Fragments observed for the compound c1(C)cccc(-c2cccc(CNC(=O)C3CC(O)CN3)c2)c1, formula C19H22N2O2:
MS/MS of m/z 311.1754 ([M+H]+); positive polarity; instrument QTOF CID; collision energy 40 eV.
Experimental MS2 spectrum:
68.050 <199>
86.061 <724>
165.071 <107>
166.078 <195>
181.102 <999>
CCS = 184.0
